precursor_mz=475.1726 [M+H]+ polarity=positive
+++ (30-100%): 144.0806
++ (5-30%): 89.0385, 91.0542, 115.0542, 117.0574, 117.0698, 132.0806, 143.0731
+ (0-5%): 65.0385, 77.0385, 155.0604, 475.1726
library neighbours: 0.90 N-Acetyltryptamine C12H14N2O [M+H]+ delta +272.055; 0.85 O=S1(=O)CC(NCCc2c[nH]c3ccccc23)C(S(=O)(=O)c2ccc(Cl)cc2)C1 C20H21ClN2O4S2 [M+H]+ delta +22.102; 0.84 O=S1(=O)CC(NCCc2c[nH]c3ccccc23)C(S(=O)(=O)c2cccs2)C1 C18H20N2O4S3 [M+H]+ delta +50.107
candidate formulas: C17H36ClN4O3PS2 (-0.4 ppm), C24H30N2O4S2 (+1.3 ppm), C18H33Cl2F5N2S (-1.8 ppm), C16H26F4N6O4S (-4.0 ppm), C24H30F4OS2 (-4.4 ppm); 162 CHNOPSFCl formulas within 5 ppm
formula: C24H30N2O4S2
fragments: 144.0806 C10H10N+, 143.0731 C10H9N+, 132.0806 C9H10N+, 117.0698 C9H9+, 115.0542 C9H7+
rdbe: 11
groups: sulfone, secondary amine, benzene ring, indole
smiles: CC(C)(C)c1ccc(S(=O)(=O)C2CS(=O)(=O)CC2NCCc2c[nH]c3ccccc23)cc1
instrument: Orbitrap ID-X, MSn scans merged into one pseudo-MS2
collision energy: merged NCE 20/30/40/60
